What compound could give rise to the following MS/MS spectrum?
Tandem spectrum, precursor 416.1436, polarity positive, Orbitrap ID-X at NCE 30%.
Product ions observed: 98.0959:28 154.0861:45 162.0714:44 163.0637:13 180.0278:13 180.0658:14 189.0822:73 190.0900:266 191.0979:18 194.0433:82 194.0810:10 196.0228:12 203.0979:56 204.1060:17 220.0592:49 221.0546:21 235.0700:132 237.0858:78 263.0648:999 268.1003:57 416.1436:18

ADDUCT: [M+H]+
NEUTRAL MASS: 415.1366
PRECURSOR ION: C21H23FN3O3S+
FRAGMENTS: 263.0648 C13H12FN2OS+, 237.0858 C12H14FN2S+, 235.0700 C12H12FN2S+, 220.0592 C12H11FNS+, 189.0822 C11H10FN2+
FORMULA: C21H22FN3O3S
RDBE: 12
GROUPS: amide; methoxy; thioether; benzene ring; aryl fluoride
SMILES: COc1ccc(NC(=O)CSC2=NC(C)(C)N=C2c2cccc(F)c2)cc1OC
